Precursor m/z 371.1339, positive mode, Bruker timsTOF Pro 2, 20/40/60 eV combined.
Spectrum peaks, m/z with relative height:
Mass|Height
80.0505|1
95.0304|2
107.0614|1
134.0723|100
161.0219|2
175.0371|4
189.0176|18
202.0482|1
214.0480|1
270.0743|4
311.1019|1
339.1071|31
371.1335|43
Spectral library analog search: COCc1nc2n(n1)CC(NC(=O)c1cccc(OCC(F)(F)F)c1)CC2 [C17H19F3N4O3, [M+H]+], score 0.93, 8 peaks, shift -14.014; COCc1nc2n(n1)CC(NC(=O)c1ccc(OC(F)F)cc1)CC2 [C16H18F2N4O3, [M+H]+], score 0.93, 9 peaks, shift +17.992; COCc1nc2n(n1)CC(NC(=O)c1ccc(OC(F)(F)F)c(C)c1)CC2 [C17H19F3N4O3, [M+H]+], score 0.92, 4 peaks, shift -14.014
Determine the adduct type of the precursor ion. [M+H]+
Composition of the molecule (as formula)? C16H17F3N4O3
Deduce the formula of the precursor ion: C16H18F3N4O3+
Assigned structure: COCc1nc2n(n1)CC(NC(=O)c1ccc(OC(F)(F)F)cc1)CC2
